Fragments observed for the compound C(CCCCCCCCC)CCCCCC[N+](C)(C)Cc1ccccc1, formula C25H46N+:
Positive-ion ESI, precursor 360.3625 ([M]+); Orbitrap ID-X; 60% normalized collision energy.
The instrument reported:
58.0649 44
65.0384 2
91.0540 100
268.3006 5
